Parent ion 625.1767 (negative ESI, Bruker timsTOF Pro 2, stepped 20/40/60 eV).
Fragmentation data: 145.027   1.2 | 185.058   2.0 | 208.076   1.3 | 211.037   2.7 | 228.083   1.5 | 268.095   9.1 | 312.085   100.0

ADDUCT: [2M-H]-
NEUTRAL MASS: 313.0926
FORMULA: C15H14F3NO3
PRECURSOR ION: C30H27F6N2O6-
FRAGMENTS: 312.085 C15H13F3NO3-, 268.095 C14H13F3NO-
SMILES: O=C(NC1(C(=O)O)CC1)C1CC1c1ccccc1C(F)(F)F
